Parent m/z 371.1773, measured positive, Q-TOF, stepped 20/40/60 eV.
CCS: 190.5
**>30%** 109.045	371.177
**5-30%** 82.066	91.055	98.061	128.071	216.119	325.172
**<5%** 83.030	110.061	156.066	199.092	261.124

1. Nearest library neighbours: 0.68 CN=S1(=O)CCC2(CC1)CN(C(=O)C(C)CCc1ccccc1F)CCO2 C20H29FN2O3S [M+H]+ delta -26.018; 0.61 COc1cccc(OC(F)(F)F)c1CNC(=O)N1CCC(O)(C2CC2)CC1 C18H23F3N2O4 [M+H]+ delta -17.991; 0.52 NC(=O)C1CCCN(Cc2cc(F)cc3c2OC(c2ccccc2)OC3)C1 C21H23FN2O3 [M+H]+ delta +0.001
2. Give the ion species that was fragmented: [M+H]+
3. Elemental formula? C21H23FN2O3
4. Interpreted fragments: 325.172 C20H22FN2O+, 216.119 C14H15FN+, 128.071 C6H10NO2+, 109.045 C7H6F+, 98.061 C5H8NO+, 91.055 C7H7+, 82.066 C5H8N+
5. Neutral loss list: CH2O2 (formic acid (or H2O + CO)) to 325.172
6. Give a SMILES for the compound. O=C(O)C1CCC(C(=O)N(Cc2ccccc2)Cc2ccc(F)cc2)CN1
7. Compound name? 5-{benzyl[(4-fluorophenyl)methyl]carbamoyl}piperidine-2-carboxylic acid
